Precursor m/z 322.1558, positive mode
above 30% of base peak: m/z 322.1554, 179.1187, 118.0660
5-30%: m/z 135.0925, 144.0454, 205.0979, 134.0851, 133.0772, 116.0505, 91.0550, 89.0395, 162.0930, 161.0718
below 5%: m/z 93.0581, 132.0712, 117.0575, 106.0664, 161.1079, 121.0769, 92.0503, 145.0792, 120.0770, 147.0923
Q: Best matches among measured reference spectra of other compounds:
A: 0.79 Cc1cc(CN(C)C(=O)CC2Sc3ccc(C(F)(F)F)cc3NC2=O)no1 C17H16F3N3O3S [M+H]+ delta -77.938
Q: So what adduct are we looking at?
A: [M+H]+
Q: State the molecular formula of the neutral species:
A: C19H19N3O2
Q: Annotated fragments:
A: 205.0979 C11H13N2O2+; 179.1187 C10H15N2O+; 144.0454 C9H6NO+; 135.0925 C8H11N2+; 134.0851 C8H10N2+; 133.0772 C8H9N2+; 118.0660 C8H8N+; 116.0505 C8H6N+
Q: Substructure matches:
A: amide; aniline nitrogen; benzene ring; indole; morpholine
Q: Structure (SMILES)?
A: O=C(Nc1cccc(N2CCOCC2)c1)c1cc2ccccc2[nH]1
Q: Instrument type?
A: Bruker timsTOF Pro 2
Q: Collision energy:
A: stepped 20/40/60 eV
Q: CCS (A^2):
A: 186.7
